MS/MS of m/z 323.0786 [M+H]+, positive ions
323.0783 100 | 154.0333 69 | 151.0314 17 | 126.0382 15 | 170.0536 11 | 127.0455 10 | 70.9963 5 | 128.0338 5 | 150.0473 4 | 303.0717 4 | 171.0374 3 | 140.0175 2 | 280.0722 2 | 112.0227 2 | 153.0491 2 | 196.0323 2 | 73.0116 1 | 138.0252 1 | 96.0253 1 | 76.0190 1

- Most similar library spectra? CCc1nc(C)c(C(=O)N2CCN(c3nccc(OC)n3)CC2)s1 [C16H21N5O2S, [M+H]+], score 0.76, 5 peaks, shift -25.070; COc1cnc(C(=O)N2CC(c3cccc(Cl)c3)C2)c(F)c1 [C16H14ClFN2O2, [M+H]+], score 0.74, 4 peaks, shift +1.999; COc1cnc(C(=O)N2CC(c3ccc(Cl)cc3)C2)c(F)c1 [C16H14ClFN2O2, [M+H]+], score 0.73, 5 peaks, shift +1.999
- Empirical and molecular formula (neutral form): C14H12F2N4OS
- Propose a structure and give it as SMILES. CCc1nc(C)c(-c2nc(-c3ccc(C(F)F)nc3)no2)s1
- Instrument: Bruker timsTOF Pro 2
- Energy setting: 20/40/60 eV combined
